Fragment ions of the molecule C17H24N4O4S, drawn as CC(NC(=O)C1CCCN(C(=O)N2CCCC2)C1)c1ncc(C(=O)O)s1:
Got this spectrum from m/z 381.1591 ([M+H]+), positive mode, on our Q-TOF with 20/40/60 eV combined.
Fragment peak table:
{(84.082,3), (98.061,26), (111.093,3), (112.022,16), (137.072,2), (137.108,5), (156.012,100), (181.135,6), (209.129,89), (266.097,17), (310.086,18), (381.160,84)}
Collision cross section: 194.2
